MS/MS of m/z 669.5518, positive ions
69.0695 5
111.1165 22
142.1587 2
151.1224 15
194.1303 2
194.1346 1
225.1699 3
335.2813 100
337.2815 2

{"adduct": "[2M+H]+", "neutral_mass": "334.2733", "formula": "C19H34N4O", "fragments": "335.2813 C19H35N4O+, 151.1224 C9H15N2+, 111.1165 C8H15+, 69.0695 C5H9+", "smiles": "Cc1nn(C)c(C)c1CC(C)NC(=O)N(C)C(C)C1CCCCC1", "instrument": "Bruker timsTOF Pro 2", "collision_energy": "20/40/60 eV combined", "ccs": "265.6"}
